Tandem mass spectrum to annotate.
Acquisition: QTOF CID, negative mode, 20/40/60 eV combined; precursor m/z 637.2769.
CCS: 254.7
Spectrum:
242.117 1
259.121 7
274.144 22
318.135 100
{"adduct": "[2M-H]-", "formula": "C17H21NO5", "smiles": "COc1cc(C(=O)O)ccc1CCNC(=O)C1CC2CCC1O2"}
